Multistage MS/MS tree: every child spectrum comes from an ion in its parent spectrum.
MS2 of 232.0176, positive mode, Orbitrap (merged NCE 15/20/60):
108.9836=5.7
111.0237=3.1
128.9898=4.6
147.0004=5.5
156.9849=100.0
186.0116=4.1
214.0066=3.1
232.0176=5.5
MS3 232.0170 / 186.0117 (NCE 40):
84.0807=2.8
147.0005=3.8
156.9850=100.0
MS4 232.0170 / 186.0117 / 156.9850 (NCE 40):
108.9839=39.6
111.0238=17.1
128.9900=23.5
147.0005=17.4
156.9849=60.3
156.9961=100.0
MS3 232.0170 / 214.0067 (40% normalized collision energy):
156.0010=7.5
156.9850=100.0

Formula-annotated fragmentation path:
C9H8ClFNO3+, minus CH2O2 gives C8H6ClFNO+, minus CH3N gives C7H3ClFO+
C9H8ClFNO3+, minus H2O gives C9H6ClFNO2+
So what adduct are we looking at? [M+H]+. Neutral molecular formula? C9H7ClFNO3. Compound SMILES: O=C(O)CNC(=O)c1c(F)cccc1Cl.
